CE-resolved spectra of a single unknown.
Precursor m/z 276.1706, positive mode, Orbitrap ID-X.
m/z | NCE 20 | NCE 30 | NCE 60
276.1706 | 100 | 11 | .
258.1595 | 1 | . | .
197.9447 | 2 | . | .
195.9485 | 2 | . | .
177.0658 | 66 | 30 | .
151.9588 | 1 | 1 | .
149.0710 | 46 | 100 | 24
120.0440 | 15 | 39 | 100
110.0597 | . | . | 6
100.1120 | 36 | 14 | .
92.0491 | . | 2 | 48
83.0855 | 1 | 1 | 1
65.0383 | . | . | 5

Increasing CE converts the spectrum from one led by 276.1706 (C15H22N3O2+) to one led by 120.0440 (C7H6NO+).
Q: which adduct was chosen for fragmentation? [M+H]+
Annotate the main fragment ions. 177.0658 C9H9N2O2+; 149.0710 C8H9N2O+; 120.0440 C7H6NO+; 100.1120 C6H14N+; 92.0491 C6H6N+
Neutral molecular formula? C15H21N3O2
What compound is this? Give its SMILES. Cc1ncccc1C(=O)NCC(=O)NC1CCCCC1
